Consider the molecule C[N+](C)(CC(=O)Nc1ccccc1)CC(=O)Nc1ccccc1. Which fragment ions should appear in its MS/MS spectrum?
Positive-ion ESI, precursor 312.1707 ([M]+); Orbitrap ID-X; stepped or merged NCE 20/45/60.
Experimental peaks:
58.065 100 "C3H8N+"
79.054 5 "C6H7+"
106.065 38 "C7H8N+"
134.060 3 "C8H8NO+"
179.118 14 "C10H15N2O+"
312.172 63 "C18H22N3O2+"
